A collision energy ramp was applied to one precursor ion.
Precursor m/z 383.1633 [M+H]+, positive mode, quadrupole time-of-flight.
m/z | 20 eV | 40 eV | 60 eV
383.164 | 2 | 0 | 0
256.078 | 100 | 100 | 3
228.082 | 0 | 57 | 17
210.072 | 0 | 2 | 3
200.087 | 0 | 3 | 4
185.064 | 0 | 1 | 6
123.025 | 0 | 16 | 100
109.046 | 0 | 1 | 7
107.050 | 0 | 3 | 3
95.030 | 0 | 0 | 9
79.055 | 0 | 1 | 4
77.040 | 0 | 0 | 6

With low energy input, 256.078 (C15H11FNO2+) is the prominent product ion; with high energy input, 123.025 (C7H4FO+) is.
Top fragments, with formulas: 256.078 C15H11FNO2+; 228.082 C14H11FNO+; 123.025 C7H4FO+. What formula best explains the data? C19H19FN6O2. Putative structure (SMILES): Cc1ccc(C(=O)NC(C)c2nnnn2C)cc1NC(=O)c1ccccc1F. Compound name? 3-(2-fluorobenzamido)-4-methyl-N-[1-(1-methyl-1H-1,2,3,4-tetrazol-5-yl)ethyl]benzamide.
